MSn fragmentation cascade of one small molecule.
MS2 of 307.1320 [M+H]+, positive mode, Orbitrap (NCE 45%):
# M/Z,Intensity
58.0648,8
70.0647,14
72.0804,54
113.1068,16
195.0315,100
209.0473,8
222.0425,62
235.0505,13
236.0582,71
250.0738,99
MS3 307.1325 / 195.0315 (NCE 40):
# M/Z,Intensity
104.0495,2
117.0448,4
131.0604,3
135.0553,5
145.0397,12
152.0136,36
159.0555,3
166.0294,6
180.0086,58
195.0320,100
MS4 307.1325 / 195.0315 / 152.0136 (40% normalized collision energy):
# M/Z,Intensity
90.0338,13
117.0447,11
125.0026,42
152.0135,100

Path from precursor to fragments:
C15H20ClN4O+, minus C6H12N2 gives C9H8ClN2O+, minus C2H3O gives C7H5ClN2+
{"formula": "C15H19ClN4O", "smiles": "c12cc(OC)c(Cl)cc1c(N1CCCN(C)CC1)ncn2"}
